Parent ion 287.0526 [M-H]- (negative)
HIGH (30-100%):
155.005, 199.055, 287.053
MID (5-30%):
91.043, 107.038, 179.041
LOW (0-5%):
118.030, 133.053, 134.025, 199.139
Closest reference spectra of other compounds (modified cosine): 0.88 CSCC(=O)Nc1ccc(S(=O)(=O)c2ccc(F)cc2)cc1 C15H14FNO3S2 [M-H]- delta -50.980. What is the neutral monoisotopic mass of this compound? 288.0602. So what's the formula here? C11H16N2O3S2. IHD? 5. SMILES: CSCC(=O)Nc1ccc(S(=O)(=O)N(C)C)cc1. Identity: N-[4-(dimethylsulfamoyl)phenyl]-2-(methylsulfanyl)acetamide. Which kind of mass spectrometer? Bruker timsTOF Pro 2. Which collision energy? stepped 20/40/60 eV. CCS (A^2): 166.8.
